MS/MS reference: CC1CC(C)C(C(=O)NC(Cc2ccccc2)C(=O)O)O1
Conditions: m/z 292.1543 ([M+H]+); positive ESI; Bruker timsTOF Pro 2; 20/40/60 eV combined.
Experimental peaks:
# Peak m/z, Rel. Int., label
81.0704, 0.05, C6H9+
99.0807, 1.00, C6H11O+
103.0547, 0.09, C8H7+
120.0813, 0.50, C8H10N+
166.0866, 0.22, C9H12NO2+
246.1497, 0.12, C15H20NO2+
292.1544, 0.05, C16H22NO4+
